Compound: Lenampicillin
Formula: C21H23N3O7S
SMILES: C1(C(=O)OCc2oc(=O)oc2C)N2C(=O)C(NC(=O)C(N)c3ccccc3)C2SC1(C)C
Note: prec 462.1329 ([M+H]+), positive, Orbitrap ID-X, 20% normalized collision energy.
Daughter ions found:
106.0650 / 1000 [C7H8N+], 160.0425 / 897 [C6H10NO2S+], 174.0549 / 516 [C10H8NO2+], 192.0475 / 235 [C10H10NOS+], 113.0231 / 126 [C5H5O3+], 272.0580 / 87 [C11H14NO5S+], 333.0893 / 49 [C16H17N2O4S+], 305.0949 / 40 [C15H17N2O3S+]
